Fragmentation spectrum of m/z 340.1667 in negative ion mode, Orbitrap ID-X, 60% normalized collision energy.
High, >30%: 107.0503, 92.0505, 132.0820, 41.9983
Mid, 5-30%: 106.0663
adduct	[M-H]-
formula	C19H23N3O3
smiles	Cc1cccc(OCC(=O)NCCCNC(=O)c2ccc(C)nc2)c1
